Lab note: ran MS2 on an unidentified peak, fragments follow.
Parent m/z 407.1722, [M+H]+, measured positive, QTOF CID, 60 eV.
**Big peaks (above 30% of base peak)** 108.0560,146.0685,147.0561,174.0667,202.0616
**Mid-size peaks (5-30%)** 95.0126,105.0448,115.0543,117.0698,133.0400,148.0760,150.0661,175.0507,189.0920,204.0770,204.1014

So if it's [M+H]+, the molecule itself is 407.1722 - 1.0073 = 406.1649 Da.
10 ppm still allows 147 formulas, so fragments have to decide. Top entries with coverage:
C15H22N10O2S +0.3 ppm, 100%
C19H23FN4O5 -0.8 ppm, 100%
C13H24FN8O4P +1.7 ppm, 83%
C22H22N4O4 +2.0 ppm, 100%
C12H23FN10O3S -2.5 ppm, 83%
Fragment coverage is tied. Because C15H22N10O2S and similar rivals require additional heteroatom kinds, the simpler C22H22N4O4 is chosen (+2.0 ppm; RDBE 14).
Sub-formulas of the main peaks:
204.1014 C12H14NO2+, loss of C10H9N3O2
202.0616 C10H8N3O2+, loss of C12H15NO2
175.0507 C9H7N2O2+, loss of C13H16N2O2
174.0667 C9H8N3O+, loss of C13H15NO3
148.0760 C9H10NO+, loss of C13H13N3O3
147.0561 C8H7N2O+, loss of C14H16N2O3
133.0400 C7H5N2O+, loss of C15H18N2O3
117.0698 C9H9+, loss of C13H14N4O4
115.0543 C9H7+, loss of C13H16N4O4
Solution: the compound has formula C22H22N4O4 and SMILES Cn1cc(-n2cc(C(=O)N3CCCC3c3cccc4c3OCCO4)ccc2=O)cn1.
